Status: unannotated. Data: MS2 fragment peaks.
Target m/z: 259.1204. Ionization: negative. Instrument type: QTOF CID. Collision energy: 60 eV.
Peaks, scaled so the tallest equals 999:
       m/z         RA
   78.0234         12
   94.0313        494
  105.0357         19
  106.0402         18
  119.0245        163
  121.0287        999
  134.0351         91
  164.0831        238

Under [M-H]-, neutral M equals 259.1204 + 1.0073 = 260.1277 Da.
Even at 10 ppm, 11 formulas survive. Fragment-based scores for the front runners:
C13H16N4O2 +1.3 ppm, 100%
C8H19F3N4S -2.2 ppm, 90%
C10H17FN4O3 -3.0 ppm, 88%
C8H17ClN8 +4.6 ppm, 88%
C11H21N2O3P -5.0 ppm, 88%
The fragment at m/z 119.0245 argues against C8H19F3N4S, since only C13H16N4O2 gives a fit, namely C6H3N2O-.
Record: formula C13H16N4O2; mass accuracy +1.3 ppm; RDBE 8; chosen by fragment support.
Breaking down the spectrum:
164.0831 C8H10N3O-, loss of C5H5NO
134.0351 C6H4N3O-, loss of C7H11NO
119.0245 C6H3N2O-, loss of C7H12N2O
94.0313 C5H4NO-, loss of C8H11N3O
Verdict: c1(CCCC)cc(NC(=O)c2cncc(O)c2)[nH]n1 (formula C13H16N4O2).
